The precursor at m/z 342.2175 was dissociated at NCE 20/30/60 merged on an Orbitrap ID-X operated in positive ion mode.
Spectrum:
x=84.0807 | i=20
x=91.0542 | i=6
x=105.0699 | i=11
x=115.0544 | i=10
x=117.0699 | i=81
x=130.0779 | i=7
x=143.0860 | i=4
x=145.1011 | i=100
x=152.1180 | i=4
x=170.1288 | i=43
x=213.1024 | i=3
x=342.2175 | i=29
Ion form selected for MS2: [M+H]+
What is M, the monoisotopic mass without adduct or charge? 341.2103
Give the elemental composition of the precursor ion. C20H28N3O2+
Can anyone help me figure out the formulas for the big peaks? 170.1288 C8H16N3O+; 145.1011 C11H13+; 130.0779 C10H10+; 117.0699 C9H9+; 115.0544 C9H7+; 105.0699 C8H9+; 91.0542 C7H7+; 84.0807 C5H10N+
Anyone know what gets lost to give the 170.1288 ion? C12H12O
Which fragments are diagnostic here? 84.0807 = tetrahydropyridinium (piperidine type)
Write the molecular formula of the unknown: C20H27N3O2
Structural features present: amide, urea, benzene ring, piperidine
Best-matching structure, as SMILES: c1cccc(C2(C(=O)N3CCCC(N4CCNC4=O)C3)CCC2)c1C
